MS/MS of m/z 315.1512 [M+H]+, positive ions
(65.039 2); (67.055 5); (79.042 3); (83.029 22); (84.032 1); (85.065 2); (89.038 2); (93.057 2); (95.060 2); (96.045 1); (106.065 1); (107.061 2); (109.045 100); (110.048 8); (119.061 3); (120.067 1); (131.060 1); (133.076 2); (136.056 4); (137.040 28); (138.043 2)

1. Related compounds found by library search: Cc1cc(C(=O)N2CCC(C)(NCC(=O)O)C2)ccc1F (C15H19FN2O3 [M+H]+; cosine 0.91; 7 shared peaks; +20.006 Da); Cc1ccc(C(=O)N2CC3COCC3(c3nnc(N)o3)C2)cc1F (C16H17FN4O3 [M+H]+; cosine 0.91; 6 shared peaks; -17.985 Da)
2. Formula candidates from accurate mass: C18H19FN2O2 (+2.8 ppm), C18H22N2OS (-4.3 ppm), C15H20F6 (-9.5 ppm); 39 CHNOPSFCl formulas within 10 ppm
3. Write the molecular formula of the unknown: C18H19FN2O2
4. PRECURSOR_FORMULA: C18H20FN2O2+
5. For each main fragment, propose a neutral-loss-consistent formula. 137.040 C8H6FO+, 109.045 C7H6F+, 67.055 C5H7+
6. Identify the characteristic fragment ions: 109.045 = fluorobenzyl
7. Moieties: amide, benzene ring, pyridine, aryl fluoride
8. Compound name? 4-fluoro-3-methyl-N-[(oxolan-2-yl)methyl]-N-(pyridin-4-yl)benzamide
9. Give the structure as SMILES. C(C1CCCO1)N(C(=O)c1ccc(F)c(C)c1)c1ccncc1
10. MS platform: Bruker timsTOF Pro 2
11. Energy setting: 60 eV
12. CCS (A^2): 176.5
